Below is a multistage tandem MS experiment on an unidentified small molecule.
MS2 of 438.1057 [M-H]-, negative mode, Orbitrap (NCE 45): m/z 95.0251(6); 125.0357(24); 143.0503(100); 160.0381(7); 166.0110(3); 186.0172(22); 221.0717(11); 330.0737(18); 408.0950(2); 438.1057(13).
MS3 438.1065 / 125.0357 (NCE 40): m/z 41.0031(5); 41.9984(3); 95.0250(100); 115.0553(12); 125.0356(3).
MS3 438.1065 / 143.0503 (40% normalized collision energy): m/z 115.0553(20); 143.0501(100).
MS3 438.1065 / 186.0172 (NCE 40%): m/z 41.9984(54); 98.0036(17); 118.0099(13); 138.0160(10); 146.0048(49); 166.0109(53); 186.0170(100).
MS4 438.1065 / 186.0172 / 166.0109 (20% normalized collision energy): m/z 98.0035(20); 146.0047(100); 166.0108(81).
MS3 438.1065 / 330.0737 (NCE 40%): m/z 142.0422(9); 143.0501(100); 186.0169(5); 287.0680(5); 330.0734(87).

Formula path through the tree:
C23H15F3N3O3-, minus C18H10F3NO gives C5H5N2O2-
C23H15F3N3O3-, minus C13H8F3N3O2 gives C10H7O-
C23H15F3N3O3-, minus C15H12N2O2 gives C8H3F3NO-, minus FH gives C8H2F2NO-
Determine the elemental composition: C23H16F3N3O3. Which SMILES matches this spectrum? O=C(Nc1cccc(C(F)(F)F)c1)c1cccc2cc(Oc3cc(CO)ncn3)ccc12.
